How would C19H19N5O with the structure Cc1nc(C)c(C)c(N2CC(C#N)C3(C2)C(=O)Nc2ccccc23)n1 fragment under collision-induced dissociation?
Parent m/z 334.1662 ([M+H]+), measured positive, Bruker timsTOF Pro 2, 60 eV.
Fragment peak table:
tall, above 30% of base peak at m/z 121.077 [C7H9N2+], 122.084 [C7H10N2+], 128.050 [C9H6N+], 148.088 [C8H10N3+], 150.103 [C8H12N3+], 162.103 [C9H12N3+].
medium, 5-30% at m/z 80.050 [C5H6N+], 251.130 [C15H15N4+].
